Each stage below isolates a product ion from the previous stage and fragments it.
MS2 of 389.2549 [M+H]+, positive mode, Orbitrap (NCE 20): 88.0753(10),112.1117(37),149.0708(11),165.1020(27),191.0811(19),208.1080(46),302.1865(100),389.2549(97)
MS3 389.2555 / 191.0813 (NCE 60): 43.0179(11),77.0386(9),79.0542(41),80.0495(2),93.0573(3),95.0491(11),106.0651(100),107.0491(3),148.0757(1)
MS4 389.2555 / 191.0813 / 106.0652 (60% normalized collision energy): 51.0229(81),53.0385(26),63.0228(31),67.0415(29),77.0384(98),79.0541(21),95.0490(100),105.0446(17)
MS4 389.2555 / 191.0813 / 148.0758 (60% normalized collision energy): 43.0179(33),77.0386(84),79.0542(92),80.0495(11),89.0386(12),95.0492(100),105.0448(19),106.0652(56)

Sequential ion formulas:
C21H33N4O3+, minus C11H22N2O gives C10H11N2O2+, minus C3H3NO2 gives C7H8N+
C21H33N4O3+, minus C11H22N2O gives C10H11N2O2+, minus CHNO gives C9H10NO+
- Formula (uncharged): C21H32N4O3
- Proposed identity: N-(3-{[({[1-(morpholin-4-yl)cyclohexyl]methyl}carbamoyl)amino]methyl}phenyl)acetamide
- Report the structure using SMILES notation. CC(=O)Nc1cccc(CNC(=O)NCC2(N3CCOCC3)CCCCC2)c1
